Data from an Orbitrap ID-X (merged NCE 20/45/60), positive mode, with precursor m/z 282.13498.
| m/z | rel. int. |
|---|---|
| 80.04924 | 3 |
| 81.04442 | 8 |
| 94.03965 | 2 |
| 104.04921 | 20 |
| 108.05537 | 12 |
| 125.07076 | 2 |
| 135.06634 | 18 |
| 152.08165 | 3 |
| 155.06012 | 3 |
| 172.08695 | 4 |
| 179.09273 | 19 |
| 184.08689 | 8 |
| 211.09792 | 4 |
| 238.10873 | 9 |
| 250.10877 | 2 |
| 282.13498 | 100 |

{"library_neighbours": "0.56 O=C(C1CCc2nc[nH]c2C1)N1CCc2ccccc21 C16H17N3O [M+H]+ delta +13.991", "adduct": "[M+H]+", "neutral_mass": "281.1277", "formula": "C15H15N5O", "precursor_ion": "C15H16N5O+", "fragments": "238.10873 C13H12N5+; 172.08695 C10H10N3+; 155.06012 C10H7N2+; 108.05537 C5H6N3+; 81.04442 C4H5N2+", "smiles": "OCCn1cc(Nc2ccnc(-c3ccccc3)n2)cn1"}
